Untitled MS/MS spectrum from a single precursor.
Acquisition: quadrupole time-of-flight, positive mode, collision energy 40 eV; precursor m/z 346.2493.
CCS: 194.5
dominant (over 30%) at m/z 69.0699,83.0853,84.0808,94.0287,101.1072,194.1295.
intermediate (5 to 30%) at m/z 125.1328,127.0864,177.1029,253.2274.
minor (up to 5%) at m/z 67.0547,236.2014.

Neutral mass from [M+H]+: 346.2493 - 1.0073 = 345.2420 Da.
13 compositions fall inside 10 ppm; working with C20H31N3O2 (+1.1 ppm; RDBE 7).
Consistent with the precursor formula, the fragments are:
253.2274 C15H29N2O+, loss of C5H3NO
194.1295 C10H16N3O+, loss of C10H16O
127.0864 C6H11N2O+, loss of C14H21NO
125.1328 C9H17+, loss of C11H15N3O2
101.1072 C5H13N2+, loss of C15H19NO2
94.0287 C5H4NO+, loss of C15H28N2O
84.0808 C5H10N+, loss of C15H22N2O2; tetrahydropyridinium (piperidine type)
83.0853 C6H11+, loss of C14H21N3O2
69.0699 C5H9+, loss of C15H23N3O2
Compound: N-{1-[(1r,4r)-4-(propan-2-yl)cyclohexanecarbonyl]piperidin-4-yl}-1H-pyrrole-2-carboxamide. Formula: C20H31N3O2. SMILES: CC(C)C1CCC(C(=O)N2CCC(NC(=O)c3ccc[nH]3)CC2)CC1.
